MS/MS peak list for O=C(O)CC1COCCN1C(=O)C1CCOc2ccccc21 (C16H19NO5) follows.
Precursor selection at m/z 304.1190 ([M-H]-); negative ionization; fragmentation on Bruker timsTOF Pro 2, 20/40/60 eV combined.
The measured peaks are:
High [30-100%]: 144.0666 [C6H10NO3-]
Mid [5-30%]: 83.0127 [C4H3O2-], 133.0660 [C9H9O-]
Low [0-5%]: 260.1323 [C15H18NO3-], 304.1200 [C16H18NO5-]
